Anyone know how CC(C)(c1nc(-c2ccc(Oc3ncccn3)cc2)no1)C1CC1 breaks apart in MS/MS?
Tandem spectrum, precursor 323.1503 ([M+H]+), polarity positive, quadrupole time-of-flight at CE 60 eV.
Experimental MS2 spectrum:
strong (>30%): 171.057 155.061
medium (5-30%): 250.098 214.062 198.067 170.072 143.061 142.055 130.066 129.051 128.050 116.050 102.034 97.040 90.034
weak (<5%): 88.031
Ion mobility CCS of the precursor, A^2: 192.7
